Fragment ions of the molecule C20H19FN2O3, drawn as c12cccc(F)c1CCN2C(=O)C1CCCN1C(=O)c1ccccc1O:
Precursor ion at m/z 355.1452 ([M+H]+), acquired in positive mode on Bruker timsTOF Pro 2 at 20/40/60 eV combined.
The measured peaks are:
355.1453/100; 203.0973/11; 185.0711/25; 182.0959/18; 160.0967/11; 155.0631/15; 153.0648/12; 153.0562/75; 146.0613/99; 130.0660/15; 121.0284/74; 118.0653/11.
CCS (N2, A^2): 254.8
